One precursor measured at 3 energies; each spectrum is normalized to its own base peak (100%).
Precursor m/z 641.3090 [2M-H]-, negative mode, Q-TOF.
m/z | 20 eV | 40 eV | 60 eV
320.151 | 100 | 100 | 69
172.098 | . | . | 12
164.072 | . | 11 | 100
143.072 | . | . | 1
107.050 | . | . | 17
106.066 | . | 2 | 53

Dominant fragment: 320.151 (C17H22NO5-) at low energy, 164.072 (C9H10NO2-) at high energy.
fragments	320.151 C17H22NO5-; 172.098 C8H14NO3-; 164.072 C9H10NO2-; 107.050 C7H7O-; 106.066 C7H8N-
formula	C17H23NO5
smiles	Cc1ccccc1OCC(=O)NCC(C(=O)O)C1CCOCC1
